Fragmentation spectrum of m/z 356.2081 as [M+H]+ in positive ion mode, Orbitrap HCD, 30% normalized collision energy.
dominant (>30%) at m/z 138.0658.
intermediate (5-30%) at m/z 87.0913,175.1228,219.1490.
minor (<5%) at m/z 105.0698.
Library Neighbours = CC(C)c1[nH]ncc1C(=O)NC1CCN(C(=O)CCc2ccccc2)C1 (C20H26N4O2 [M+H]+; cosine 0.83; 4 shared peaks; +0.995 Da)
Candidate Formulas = C19H25N5O2 (0.0 ppm), C19H33NOS2 (+1.3 ppm), C14H28F3N5S (-2.6 ppm); 16 CHNOPSFCl formulas within 5 ppm
Formula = C19H25N5O2
Fragments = 219.1490 C13H19N2O+, 138.0658 C6H8N3O+, 87.0913 C4H11N2+
Smiles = Cc1ccc(CC(=O)N2CCN(C(=O)Nc3cc(C)nn3C)CC2)cc1
